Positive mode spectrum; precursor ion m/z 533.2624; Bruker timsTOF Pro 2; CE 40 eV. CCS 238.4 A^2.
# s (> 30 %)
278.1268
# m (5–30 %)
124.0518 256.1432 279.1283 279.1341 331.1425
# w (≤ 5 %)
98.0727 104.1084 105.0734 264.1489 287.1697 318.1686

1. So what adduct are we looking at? [2M+Na]+
2. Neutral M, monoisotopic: 255.1372
3. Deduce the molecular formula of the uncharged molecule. C15H17N3O
4. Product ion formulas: 278.1268 C15H17N3NaO+; 124.0518 C5H6N3O+
5. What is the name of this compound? N-(3-methyl-1H-pyrazol-5-yl)-2-[(1S,2R)-2-phenylcyclopropyl]acetamide
6. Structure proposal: c1c(C)n[nH]c1NC(=O)CC1CC1c1ccccc1
